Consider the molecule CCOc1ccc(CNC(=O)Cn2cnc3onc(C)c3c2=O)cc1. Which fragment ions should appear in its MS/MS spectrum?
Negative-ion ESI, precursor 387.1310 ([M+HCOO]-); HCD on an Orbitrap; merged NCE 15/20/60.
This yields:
> 30 %: 341.1260 | 5–30 %: 149.0223 [C6H3N3O2-] / 150.0302 [C6H4N3O2-] / 65.9979 / 121.0036 [C5HN2O2-] / 164.0464 [C7H6N3O2-] / 181.0121 / 123.0194
